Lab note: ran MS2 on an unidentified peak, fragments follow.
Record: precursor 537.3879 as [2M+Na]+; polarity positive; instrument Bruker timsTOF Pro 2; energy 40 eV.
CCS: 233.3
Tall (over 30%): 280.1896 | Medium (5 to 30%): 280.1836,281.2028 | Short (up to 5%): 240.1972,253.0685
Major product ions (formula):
240.1972 C14H26NO2+
The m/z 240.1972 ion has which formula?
C14H26NO2+
Formula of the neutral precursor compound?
C14H27NO3
Total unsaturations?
2
Inferred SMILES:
COCC(O)CN(C)C(=O)CC1CCCCCC1
